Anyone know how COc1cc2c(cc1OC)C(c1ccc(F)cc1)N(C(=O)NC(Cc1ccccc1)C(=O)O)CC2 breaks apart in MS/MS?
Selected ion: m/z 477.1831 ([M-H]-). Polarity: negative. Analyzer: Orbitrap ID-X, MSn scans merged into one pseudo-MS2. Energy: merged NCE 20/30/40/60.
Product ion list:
<peaks>
41.9982 [37]
91.0549 [26]
103.0550 [26]
147.0444 [43]
190.0495 [100]
477.1808 [2]
</peaks>
